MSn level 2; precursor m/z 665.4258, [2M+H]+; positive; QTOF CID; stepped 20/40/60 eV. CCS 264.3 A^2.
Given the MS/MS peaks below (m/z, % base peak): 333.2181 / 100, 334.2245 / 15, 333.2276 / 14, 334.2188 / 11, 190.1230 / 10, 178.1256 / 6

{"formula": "C19H28N2O3", "fragments": "333.2181 C19H29N2O3+, 190.1230 C12H16NO+", "groups": "amide; alcohol; tertiary amine; benzene ring; morpholine", "smiles": "CN1CCOC(CNC(=O)C2CCC(O)CC2)C1c1ccccc1"}
